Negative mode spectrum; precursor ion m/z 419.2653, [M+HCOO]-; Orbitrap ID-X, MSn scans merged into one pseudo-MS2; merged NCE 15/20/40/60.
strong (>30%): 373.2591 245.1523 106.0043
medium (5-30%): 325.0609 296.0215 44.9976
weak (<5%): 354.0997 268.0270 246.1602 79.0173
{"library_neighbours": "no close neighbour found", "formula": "C21H34N4O2", "fragments": "373.2591 C21H33N4O2-; 106.0043 C4N3O-", "smiles": "CCCCC1CCC(c2nc(C#N)c(NCCCN3CCOCC3)o2)CC1"}
